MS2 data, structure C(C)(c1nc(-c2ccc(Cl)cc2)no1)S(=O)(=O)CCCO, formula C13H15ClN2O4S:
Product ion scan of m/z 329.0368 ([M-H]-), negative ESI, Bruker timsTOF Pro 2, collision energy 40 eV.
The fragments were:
63.962 | 32%
64.971 | 25%
71.052 | 4%
85.029 | 18%
98.063 | 3%
123.013 | 100%
192.009 | 43%
205.018 | 10%
207.035 | 3%
